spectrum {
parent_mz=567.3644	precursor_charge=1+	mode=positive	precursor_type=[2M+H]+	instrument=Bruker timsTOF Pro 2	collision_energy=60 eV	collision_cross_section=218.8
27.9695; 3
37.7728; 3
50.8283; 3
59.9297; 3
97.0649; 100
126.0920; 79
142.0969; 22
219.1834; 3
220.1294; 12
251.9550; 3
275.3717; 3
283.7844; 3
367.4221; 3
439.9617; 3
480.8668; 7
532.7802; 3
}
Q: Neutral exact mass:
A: 283.1784
Q: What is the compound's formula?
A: C15H25NO4
Q: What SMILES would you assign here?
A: CC(CN(C(=O)C1C(C)OC(C)C1C)C1CC1)C(=O)O
